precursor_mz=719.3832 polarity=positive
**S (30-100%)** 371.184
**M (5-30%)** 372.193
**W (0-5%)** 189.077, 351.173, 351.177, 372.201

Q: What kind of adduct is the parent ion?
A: [2M+Na]+
Q: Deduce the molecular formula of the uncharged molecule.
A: C18H25FN4O2
Q: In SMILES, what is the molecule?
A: CN(CC1CC(F)CN1Cc1ccnn1C)C(=O)CCc1ccoc1
Q: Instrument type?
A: Bruker timsTOF Pro 2
Q: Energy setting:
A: stepped 20/40/60 eV
Q: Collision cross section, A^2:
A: 257.7
